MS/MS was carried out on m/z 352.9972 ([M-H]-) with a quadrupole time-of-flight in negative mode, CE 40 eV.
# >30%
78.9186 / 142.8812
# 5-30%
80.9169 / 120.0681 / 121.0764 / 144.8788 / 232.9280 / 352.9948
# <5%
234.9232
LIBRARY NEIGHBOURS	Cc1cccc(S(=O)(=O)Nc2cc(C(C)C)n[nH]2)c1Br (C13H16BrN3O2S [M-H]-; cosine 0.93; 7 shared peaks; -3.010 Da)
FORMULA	C14H15BrN2O2S
FRAGMENTS	232.9280 C7H6BrO2S-; 121.0764 C7H9N2-; 78.9186 Br-
RDBE	8
GROUPS	sulfonamide; benzene ring; pyridine; aryl bromide
SMILES	Cc1ccc(S(=O)(=O)Nc2c(C)ccnc2C)c(Br)c1
